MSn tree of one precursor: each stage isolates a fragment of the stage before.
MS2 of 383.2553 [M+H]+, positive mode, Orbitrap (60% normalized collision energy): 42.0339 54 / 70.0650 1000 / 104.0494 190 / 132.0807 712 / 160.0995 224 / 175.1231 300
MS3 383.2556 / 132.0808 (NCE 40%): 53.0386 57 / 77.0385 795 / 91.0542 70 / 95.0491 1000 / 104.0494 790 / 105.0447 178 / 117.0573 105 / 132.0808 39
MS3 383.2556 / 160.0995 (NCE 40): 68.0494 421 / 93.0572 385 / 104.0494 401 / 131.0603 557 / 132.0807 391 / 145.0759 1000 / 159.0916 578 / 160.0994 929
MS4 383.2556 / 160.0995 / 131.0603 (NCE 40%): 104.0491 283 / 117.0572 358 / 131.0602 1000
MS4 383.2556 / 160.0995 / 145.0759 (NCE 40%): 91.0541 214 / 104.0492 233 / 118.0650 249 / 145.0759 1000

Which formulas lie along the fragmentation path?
C21H31N6O+, minus C12H21N5O gives C9H10N+
C21H31N6O+, minus C11H19N4O gives C10H12N2+, minus C2H5 gives C8H7N2+
C21H31N6O+, minus C11H19N4O gives C10H12N2+, minus CH3 gives C9H9N2+
Question: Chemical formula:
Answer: C21H30N6O
Question: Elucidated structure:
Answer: Cn1nccc1C1CN(C(=O)CCN2CCN(c3ccccc3)CC2)CC1N
